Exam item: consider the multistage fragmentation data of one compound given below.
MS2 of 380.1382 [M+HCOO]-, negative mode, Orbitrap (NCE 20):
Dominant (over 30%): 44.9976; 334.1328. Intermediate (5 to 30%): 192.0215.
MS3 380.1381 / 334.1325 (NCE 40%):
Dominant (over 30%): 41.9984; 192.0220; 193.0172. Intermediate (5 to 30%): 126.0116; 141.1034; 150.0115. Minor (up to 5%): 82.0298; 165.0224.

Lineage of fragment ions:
C18H23ClN3O4-, minus CH2O2 gives C17H21ClN3O2-
Q: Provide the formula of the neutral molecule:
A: C17H22ClN3O2
Q: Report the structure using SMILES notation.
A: CC1CCCN(C(=O)NC2CC(=O)N(c3ccc(Cl)cc3)C2)C1
